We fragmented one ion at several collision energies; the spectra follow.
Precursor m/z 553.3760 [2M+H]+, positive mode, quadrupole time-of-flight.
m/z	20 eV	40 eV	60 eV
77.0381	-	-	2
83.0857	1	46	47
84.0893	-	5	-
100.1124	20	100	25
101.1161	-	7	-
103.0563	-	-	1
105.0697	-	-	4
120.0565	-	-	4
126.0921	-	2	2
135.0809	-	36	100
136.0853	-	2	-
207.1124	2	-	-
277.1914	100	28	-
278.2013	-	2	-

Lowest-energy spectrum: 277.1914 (C16H25N2O2+) on top. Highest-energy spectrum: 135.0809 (C9H11O+) on top.
Proposed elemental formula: C16H24N2O2
Give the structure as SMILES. COc1cc(CNC(=O)NCC2CC2(C)C)ccc1C
Compound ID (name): 3-[(2,2-dimethylcyclopropyl)methyl]-1-[(3-methoxy-4-methylphenyl)methyl]urea
